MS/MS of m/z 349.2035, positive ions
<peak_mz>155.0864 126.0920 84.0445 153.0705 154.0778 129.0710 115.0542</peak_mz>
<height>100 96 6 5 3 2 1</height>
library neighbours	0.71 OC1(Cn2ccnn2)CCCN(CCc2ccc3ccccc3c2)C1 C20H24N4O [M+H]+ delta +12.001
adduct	[M+H]+
neutral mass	348.1950
candidate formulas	C21H24N4O (+3.5 ppm), C19H34Cl2O (-7.0 ppm), C18H30F2O2S (+7.9 ppm), C10H26F2N6O5 (+8.5 ppm); 32 CHNOPSFCl formulas within 10 ppm
formula	C21H24N4O
fragments	155.0864 C12H11+, 126.0920 C7H12NO+, 84.0445 C4H6NO+
rdbe	12
name	N-cyclopropyl-N-[1-(naphthalen-2-yl)ethyl]-4-(1H-1,2,4-triazol-1-yl)butanamide
smiles	CC(c1ccc2ccccc2c1)N(C(=O)CCCn1cncn1)C1CC1
instrument	Bruker timsTOF Pro 2
collision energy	40 eV
ccs	175.4
